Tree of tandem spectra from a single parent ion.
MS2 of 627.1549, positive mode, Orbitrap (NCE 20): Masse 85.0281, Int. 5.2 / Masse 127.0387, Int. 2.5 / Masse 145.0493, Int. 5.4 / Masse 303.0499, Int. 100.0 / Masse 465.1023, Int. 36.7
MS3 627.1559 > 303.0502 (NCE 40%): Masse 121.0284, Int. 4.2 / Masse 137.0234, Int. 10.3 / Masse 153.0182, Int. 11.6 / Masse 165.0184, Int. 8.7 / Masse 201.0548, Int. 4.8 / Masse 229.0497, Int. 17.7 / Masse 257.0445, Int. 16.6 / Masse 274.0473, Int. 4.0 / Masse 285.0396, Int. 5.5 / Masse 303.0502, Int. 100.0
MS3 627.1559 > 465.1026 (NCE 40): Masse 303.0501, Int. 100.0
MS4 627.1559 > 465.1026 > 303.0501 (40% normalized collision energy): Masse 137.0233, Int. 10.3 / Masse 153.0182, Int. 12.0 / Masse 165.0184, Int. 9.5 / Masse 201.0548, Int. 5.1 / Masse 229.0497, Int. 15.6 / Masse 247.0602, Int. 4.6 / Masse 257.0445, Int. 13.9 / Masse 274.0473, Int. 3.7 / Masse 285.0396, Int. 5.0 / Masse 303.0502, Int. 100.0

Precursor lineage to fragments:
C27H31O17+ -(C12H20O10)-> C15H11O7+
C27H31O17+ -(C6H10O5)-> C21H21O12+ -(C6H10O5)-> C15H11O7+
1. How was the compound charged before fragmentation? [M+H]+
2. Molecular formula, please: C27H30O17
3. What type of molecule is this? Flavonoid glycosides
4. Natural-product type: Shikimates and Phenylpropanoids; Flavonoids; Flavonols
5. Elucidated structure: O=c1c(OC2OC(CO)C(O)C(O)C2O)c(-c2ccc(OC3OC(CO)C(O)C(O)C3O)c(O)c2)oc2cc(O)cc(O)c12
6. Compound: Quercetin 3,4'-diglucoside
